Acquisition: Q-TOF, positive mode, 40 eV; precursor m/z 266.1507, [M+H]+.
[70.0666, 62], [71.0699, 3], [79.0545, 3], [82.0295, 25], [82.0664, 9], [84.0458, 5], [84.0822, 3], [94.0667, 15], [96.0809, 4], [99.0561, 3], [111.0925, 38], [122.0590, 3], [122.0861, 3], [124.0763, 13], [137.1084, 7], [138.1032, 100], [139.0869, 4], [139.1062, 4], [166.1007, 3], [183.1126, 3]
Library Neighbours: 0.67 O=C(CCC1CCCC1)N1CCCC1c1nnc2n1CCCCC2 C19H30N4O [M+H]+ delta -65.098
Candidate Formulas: C13H19N3O3 (+2.9 ppm), C11H21F2N3S (+3.8 ppm), C8H20ClN7O (+6.2 ppm), C11H16FN7 (-6.4 ppm), C13H22ClF2N (+9.6 ppm); 11 CHNOPSFCl formulas within 10 ppm
Formula: C13H19N3O3
Precursor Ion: C13H20N3O3+
Fragments: 138.1032 C7H12N3+, 137.1084 C8H13N2+, 124.0763 C7H10NO+, 111.0925 C6H11N2+, 94.0667 C6H8N+, 82.0664 C5H8N+, 82.0295 C4H4NO+, 70.0666 C4H8N+
Diagnostic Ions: 70.0666 = pyrrolinium (proline/pyrrolidine immonium)
Smiles: CC(C)(C)c1nn(C2CCN(C3CC3)C2=O)c(=O)o1
